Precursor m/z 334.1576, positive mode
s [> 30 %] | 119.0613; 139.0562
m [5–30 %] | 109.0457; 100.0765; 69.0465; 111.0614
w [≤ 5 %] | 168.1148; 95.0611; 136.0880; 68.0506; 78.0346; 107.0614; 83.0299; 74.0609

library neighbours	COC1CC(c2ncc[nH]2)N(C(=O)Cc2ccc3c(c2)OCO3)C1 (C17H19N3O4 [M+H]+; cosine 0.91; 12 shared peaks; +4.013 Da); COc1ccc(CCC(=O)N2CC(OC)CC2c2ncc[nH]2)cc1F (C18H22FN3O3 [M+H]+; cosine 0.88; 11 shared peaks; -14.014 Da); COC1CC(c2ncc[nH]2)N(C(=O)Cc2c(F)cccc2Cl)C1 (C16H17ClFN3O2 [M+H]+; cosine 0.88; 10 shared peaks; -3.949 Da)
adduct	[M+H]+
candidate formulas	C12H24ClN7S (+0.2 ppm), C17H20FN3O3 (+4.4 ppm), C22H20FNO (-7.7 ppm), C14H22ClF2N5 (-8.6 ppm); 48 CHNOPSFCl formulas within 10 ppm
formula	C17H20FN3O3
smiles	COc1ccc(F)cc1CC(=O)N1CC(OC)CC1c1ncc[nH]1
instrument	Bruker timsTOF Pro 2
collision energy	40 eV
ccs	175.0
